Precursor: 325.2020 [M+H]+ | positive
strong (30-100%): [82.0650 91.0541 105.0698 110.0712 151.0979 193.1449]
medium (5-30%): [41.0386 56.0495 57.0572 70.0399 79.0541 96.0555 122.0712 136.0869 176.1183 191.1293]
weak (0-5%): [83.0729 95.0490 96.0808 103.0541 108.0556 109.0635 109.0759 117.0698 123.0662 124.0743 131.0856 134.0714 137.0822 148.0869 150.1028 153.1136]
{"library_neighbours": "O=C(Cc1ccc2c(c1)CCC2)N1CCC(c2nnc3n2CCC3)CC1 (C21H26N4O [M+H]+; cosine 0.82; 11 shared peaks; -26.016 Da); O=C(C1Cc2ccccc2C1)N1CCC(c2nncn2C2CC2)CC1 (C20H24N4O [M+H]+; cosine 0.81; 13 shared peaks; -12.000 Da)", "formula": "C19H24N4O", "rdbe": "10", "smiles": "O=C(CCc1ccccc1)N1CCC(c2nncn2C2CC2)CC1", "name": "1-[4-(4-cyclopropyl-4H-1,2,4-triazol-3-yl)piperidin-1-yl]-3-phenylpropan-1-one", "instrument": "Orbitrap ID-X", "collision_energy": "NCE 60%"}
